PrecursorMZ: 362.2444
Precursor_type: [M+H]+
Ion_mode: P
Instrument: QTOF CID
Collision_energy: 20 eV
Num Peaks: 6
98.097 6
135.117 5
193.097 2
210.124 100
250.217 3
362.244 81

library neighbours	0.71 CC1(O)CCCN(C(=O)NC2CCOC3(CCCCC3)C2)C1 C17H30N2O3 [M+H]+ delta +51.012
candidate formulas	C20H31N3O3 (+1.6 ppm), C14H32N7O2P (+4.5 ppm), C17H35N3O3S (-7.7 ppm); 20 CHNOPSFCl formulas within 10 ppm
formula	C20H31N3O3
fragments	250.217 C16H28NO+; 210.124 C10H16N3O2+; 135.117 C10H15+; 98.097 C6H12N+
smiles	CC1C(NC(=O)c2ccon2)CCCN1C(=O)CCCC1CCCCC1
